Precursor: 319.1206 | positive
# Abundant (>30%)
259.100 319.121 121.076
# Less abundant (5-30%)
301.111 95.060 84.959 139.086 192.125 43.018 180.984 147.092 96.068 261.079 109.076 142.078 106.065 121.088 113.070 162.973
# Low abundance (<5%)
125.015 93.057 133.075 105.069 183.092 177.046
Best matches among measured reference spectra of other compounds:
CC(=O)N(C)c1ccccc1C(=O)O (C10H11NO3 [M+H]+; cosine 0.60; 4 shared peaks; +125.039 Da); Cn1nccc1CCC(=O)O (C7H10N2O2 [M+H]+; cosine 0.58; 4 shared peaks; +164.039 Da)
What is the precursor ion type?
[M+H]+
Candidate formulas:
C17H19ClN2O2 (-0.6 ppm), C14H23Cl2F3 (+1.4 ppm), C12H22ClF3N2S (-3.5 ppm); 27 CHNOPSFCl formulas within 5 ppm
Formula:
C17H19ClN2O2
Product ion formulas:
301.111 C17H18ClN2O+; 259.100 C15H16ClN2+; 139.086 C7H11N2O+; 121.076 C7H9N2+; 95.060 C5H7N2+
Connectivity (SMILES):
c1cc(Cl)ccc1C1c2c(n[nH]c2C)CC(C)(O)C1C(C)=O
Which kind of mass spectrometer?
Orbitrap ID-X
Which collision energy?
NCE 20/30/60 merged
